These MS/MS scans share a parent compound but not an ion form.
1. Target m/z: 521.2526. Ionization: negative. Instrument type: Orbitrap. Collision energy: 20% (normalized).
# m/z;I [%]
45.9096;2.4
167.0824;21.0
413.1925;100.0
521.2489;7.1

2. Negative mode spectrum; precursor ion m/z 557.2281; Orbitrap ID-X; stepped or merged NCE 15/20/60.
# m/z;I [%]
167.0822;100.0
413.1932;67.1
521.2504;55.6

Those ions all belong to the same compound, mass 522.2599 from 521.2526 as [M-H]-, 522.2587 from 557.2281 as [M+Cl]-.
{"formula": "C27H34N6O5", "fragments": "from the [M+Cl]- precursor, 521.2504 C27H33N6O5-; 413.1932 C20H25N6O4-", "smiles": "C(=O)(NC(C)(C)C)C1CN(c2nc(N)c3cc(OC)c(OC)cc3n2)CCN1C(=O)OCc1ccccc1"}
